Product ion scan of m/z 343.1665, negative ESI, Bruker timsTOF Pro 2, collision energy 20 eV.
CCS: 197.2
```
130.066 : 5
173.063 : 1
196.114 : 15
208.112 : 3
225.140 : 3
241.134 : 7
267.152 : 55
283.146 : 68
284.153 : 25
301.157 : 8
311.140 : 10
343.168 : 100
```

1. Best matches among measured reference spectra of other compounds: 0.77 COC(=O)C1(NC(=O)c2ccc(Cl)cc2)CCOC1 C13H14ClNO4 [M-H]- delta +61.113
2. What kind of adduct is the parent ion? [M-H]-
3. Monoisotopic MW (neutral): 344.1736
4. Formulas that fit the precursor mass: C19H24N2O4 (+0.5 ppm), C13H30Cl2N4O2 (-2.3 ppm), C11H28N4O6S (+2.4 ppm), C12H21FN8O3 (+5.0 ppm); 51 CHNOPSFCl formulas within 10 ppm
5. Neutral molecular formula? C19H24N2O4
6. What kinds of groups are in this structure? ester; amide; methoxy; benzene ring; piperidine
7. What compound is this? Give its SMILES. COC(=O)C1(NC(=O)C2CCN(C(C)=O)CC2)CCc2ccccc21
